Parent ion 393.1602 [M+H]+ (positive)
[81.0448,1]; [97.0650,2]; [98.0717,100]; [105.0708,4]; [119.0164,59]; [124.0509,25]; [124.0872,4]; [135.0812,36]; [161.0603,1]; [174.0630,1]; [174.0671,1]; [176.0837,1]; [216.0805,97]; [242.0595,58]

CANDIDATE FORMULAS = C18H24N4O4S (+2.8 ppm), C14H29FO9S (+3.3 ppm), C15H26Cl2N6O2 (+8.9 ppm); 132 CHNOPSFCl formulas within 10 ppm
FORMULA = C18H24N4O4S
RDBE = 9
SMILES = COc1ccc(CCNC(=O)Nc2cc(C)nn2C2CCS(=O)(=O)C2)cc1
NAME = 3-[1-(1,1-dioxo-1lambda6-thiolan-3-yl)-3-methyl-1H-pyrazol-5-yl]-1-[2-(4-methoxyphenyl)ethyl]urea
INSTRUMENT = Bruker timsTOF Pro 2
COLLISION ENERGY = 40 eV
CCS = 182.2
